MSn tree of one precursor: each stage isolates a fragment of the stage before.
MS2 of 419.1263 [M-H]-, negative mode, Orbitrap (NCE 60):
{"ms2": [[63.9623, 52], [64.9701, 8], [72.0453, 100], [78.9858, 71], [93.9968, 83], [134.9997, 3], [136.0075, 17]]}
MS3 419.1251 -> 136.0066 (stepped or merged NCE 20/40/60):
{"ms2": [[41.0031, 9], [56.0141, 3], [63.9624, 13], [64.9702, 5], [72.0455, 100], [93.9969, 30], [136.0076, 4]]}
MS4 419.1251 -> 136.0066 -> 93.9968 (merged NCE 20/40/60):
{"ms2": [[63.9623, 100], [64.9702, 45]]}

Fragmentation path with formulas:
C18H22F3N2O4S- -(C15H16F3NO)-> C3H6NO3S- -(C2H2O)-> CH4NO2S-
Composition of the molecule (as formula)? C18H23F3N2O4S. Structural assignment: CNC(=O)CS(=O)(=O)C1CCN(C(=O)CCc2ccc(C(F)(F)F)cc2)CC1.
